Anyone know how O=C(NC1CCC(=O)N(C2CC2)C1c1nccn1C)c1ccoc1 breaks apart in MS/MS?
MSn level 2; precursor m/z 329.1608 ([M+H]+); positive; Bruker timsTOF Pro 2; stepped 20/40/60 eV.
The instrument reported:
# abundant [over 30%]
95.0129 [C5H3O2+] 272.1035 [C14H14N3O3+] 329.1612 [C17H21N4O3+]
# less abundant [5 to 30%]
83.0609 [C4H7N2+] 189.0664 [C10H9N2O2+] 217.1453 [C12H17N4+] 218.1299 [C12H16N3O+] 311.1505 [C17H19N4O2+]
